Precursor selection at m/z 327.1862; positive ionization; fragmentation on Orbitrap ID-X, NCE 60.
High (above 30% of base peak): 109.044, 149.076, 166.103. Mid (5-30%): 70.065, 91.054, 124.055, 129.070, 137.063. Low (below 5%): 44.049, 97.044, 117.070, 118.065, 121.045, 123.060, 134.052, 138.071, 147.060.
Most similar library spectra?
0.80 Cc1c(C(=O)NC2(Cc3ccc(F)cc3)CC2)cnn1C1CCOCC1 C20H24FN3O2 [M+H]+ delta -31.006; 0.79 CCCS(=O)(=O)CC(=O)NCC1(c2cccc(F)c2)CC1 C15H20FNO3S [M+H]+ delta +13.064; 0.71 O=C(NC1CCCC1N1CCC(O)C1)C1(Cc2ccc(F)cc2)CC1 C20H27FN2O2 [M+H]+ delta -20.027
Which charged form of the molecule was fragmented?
[M+H]+
Neutral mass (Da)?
326.1794
Candidate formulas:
C12H27FN4O3S (+0.4 ppm), C20H23FN2O (-1.6 ppm), C16H32Cl2O2 (+3.0 ppm), C22H27Cl (-3.7 ppm); 14 CHNOPSFCl formulas within 5 ppm
Anyone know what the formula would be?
C20H23FN2O
Any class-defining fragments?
109.044 = fluorobenzyl; 91.054 = benzyl/tropylium
Compound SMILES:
O=C(NCCCc1ccccc1)NCC1(c2ccc(F)cc2)CC1
